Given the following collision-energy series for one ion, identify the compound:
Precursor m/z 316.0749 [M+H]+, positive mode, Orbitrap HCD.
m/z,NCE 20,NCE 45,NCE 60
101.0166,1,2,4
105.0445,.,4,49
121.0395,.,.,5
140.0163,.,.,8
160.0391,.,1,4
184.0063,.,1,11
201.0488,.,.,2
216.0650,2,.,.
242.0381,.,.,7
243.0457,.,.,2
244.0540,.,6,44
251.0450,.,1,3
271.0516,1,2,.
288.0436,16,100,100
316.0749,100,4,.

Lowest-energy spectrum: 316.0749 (C15H14N3O3S+) on top. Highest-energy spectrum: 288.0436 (C13H10N3O3S+) on top.
{"fragments": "288.0436 C13H10N3O3S+; 244.0540 C12H10N3OS+", "formula": "C15H13N3O3S", "smiles": "CCOC(=O)c1sc2nc(-c3ccncc3)[nH]c(=O)c2c1C"}
